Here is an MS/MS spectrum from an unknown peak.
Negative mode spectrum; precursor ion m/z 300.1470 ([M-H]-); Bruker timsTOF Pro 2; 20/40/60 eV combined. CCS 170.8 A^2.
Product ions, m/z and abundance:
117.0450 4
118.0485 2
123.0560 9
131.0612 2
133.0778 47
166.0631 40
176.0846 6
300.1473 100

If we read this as [M-H]-, the neutral should be 300.1470 + 1.0073 = 301.1543 Da.
Formula: C15H19N5O2, +1.3 ppm, RDBE 9 (one of 23 candidates at 10 ppm).
Fragments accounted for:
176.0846 C9H10N3O-, loss of C6H8N2O
166.0631 C7H8N3O2-, loss of C8H10N2
133.0778 C8H9N2-, loss of C7H9N3O2
123.0560 C6H7N2O-, loss of C9H11N3O
117.0450 C7H5N2-, loss of C8H13N3O2
Q: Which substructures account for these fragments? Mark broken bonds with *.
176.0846 *C(=O)N1CCCCC1c1ncc[nH]1
166.0631 *N(*)C(=O)c1cc(C(N)=O)cn1C
133.0778 *CCCCC(*)c1ncc[nH]1
123.0560 *c1cc(C(N)=O)cn1C
With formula C15H19N5O2, the structure that explains the spectrum is Cn1cc(C(N)=O)cc1C(=O)N1CCCCC1c1ncc[nH]1.
